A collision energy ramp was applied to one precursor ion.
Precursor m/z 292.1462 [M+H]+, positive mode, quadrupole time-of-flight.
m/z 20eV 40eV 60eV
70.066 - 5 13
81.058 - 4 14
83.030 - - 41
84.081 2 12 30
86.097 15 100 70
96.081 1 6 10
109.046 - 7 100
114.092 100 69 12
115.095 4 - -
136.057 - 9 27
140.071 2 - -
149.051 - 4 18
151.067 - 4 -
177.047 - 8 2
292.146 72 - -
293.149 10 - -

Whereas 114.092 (C6H12NO+) is the most intense fragment under gentle conditions, 109.046 (C7H6F+) prevails under harsh ones.
{"fragments": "149.051 C8H6FN2+, 114.092 C6H12NO+, 109.046 C7H6F+, 96.081 C6H10N+, 86.097 C5H12N+, 84.081 C5H10N+, 81.058 C5H7N+, 70.066 C4H8N+", "formula": "C15H18FN3O2", "smiles": "Cc1ccc(-c2noc(C3CN(C)CC(C)O3)n2)cc1F"}
